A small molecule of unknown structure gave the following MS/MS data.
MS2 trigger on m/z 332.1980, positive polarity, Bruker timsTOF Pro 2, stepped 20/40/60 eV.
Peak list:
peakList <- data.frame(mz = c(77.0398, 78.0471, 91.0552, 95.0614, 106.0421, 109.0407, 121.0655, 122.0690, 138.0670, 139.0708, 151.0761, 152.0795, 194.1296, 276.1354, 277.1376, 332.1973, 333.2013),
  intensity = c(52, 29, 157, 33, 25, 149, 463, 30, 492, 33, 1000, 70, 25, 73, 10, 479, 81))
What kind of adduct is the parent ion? [M+H]+
Q: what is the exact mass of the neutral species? 331.1896
Report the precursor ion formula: C18H26N3O3+
Major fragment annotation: 151.0761 C9H11O2+, 138.0670 C6H8N3O+, 121.0655 C8H9O+, 109.0407 C5H5N2O+, 91.0552 C7H7+
Fragment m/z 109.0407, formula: C5H5N2O+
Proposed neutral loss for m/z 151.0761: C9H15N3O
Which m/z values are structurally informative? 121.0655 = methoxybenzyl; 91.0552 = benzyl/tropylium; 77.0398 = phenyl
Chemical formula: C18H25N3O3
How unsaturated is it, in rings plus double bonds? 8
Please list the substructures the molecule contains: amide; methoxy; benzene ring; pyrazole
Give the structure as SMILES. COc1ccc(CN(C(=O)c2ccnn2C)C(C)(C)C)c(OC)c1
Common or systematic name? N-tert-butyl-N-[(2,4-dimethoxyphenyl)methyl]-1-methyl-1H-pyrazole-5-carboxamide
